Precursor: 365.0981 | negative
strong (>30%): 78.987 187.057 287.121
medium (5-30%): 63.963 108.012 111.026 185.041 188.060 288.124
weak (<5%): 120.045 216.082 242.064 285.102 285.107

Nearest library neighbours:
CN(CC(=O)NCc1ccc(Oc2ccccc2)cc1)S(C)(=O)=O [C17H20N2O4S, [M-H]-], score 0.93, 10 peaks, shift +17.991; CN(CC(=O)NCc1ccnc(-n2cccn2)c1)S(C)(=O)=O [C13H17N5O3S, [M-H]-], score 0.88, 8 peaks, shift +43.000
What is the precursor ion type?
[M-H]-
exact_mass_neutral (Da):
366.1050
Identify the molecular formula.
C17H19FN2O4S
Peak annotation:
287.121 C16H16FN2O2-; 187.057 C12H8FO-; 185.041 C12H6FO-; 120.045 C7H6NO-; 111.026 C6H4FO-; 108.012 C2H6NO2S-; 78.987 CH3O2S-; 63.963 O2S-
Enter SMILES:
C(NC(=O)CN(C)S(C)(=O)=O)c1ccc(Oc2ccc(F)cc2)cc1
Which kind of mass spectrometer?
Bruker timsTOF Pro 2
CE:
40 eV
Collision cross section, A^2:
192.0
